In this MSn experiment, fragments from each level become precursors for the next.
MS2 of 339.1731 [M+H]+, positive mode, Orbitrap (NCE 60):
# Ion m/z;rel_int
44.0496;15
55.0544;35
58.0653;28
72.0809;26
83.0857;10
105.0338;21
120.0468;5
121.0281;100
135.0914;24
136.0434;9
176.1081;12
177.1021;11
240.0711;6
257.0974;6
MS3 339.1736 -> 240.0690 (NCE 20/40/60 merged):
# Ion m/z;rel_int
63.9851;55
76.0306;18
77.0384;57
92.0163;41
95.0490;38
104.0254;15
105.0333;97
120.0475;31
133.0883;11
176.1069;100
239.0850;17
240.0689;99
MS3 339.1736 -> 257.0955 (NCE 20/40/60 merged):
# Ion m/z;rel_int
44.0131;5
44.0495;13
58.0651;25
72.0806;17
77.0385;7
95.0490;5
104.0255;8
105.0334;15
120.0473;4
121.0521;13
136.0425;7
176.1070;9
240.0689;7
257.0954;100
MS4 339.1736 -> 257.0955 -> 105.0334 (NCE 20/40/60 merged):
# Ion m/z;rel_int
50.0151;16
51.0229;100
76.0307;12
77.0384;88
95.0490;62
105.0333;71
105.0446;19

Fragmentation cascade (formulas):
C17H27N2O3S+ -(C6H13N)-> C11H14NO3S+
C17H27N2O3S+ -(C6H10)-> C11H17N2O3S+ -(C4H12N2O2S)-> C7H5O+
1. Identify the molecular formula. C17H26N2O3S
2. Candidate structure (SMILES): CCN(CC)S(=O)(=O)c1ccc(C(=O)NC2CCCCC2)cc1
3. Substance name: N-cyclohexyl-4-(diethylsulfamoyl)benzamide
